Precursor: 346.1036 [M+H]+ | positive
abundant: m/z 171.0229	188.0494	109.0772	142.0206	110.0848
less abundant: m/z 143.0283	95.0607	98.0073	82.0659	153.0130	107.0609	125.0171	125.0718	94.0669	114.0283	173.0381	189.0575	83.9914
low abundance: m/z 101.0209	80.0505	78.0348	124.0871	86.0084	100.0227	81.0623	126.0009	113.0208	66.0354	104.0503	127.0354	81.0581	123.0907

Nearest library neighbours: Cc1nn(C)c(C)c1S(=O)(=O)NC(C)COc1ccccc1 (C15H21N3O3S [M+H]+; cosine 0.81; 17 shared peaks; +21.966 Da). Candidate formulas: C14H17F2N3O3S (+1.3 ppm), C9H20FN5O4S2 (+6.5 ppm), C11H18ClF6NO2 (+9.6 ppm); 83 CHNOPSFCl formulas within 10 ppm. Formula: C14H17F2N3O3S. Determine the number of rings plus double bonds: 7. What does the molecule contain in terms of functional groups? sulfonamide; benzene ring; pyrazole; aryl fluoride. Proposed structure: Cc1nn(C)c(C)c1S(=O)(=O)NCCOc1ccc(F)c(F)c1. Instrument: Bruker timsTOF Pro 2. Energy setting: 60 eV. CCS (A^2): 238.5.
